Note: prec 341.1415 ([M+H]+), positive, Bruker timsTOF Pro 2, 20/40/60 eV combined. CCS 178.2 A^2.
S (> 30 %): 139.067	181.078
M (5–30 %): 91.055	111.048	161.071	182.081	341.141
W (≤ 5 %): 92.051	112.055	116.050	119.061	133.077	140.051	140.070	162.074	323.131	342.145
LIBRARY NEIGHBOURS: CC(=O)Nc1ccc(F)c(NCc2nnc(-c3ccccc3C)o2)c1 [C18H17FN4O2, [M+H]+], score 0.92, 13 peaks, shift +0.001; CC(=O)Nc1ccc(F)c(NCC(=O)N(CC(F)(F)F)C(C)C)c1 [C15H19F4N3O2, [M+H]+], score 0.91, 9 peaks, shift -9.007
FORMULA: C18H17FN4O2
GROUPS: amide, aniline nitrogen, benzene ring, aryl fluoride
SMILES: CC(=O)Nc1ccc(F)c(NCc2nnc(Cc3ccccc3)o2)c1
